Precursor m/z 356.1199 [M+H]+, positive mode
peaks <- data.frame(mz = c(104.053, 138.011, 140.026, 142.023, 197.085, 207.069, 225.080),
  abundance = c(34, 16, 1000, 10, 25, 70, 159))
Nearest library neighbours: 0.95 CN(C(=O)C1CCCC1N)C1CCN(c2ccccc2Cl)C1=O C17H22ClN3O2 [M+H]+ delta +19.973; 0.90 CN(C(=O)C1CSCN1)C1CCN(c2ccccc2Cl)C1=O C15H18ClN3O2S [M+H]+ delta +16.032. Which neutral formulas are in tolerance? C10H21ClF3N3O5 (+1.2 ppm), C16H22ClN3O2S (+1.4 ppm), C12H20F2N3O5P (+5.0 ppm), C9H22ClF3N5O2P (-7.2 ppm); 87 CHNOPSFCl formulas within 10 ppm. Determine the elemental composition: C16H22ClN3O2S. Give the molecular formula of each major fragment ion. 225.080 C11H14ClN2O+, 207.069 C11H12ClN2+, 140.026 C7H7ClN+. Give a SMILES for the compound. CSCCC(N)C(=O)N(C)C1CCN(c2ccccc2Cl)C1=O. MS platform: Bruker timsTOF Pro 2. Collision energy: 40 eV. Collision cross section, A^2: 181.0.
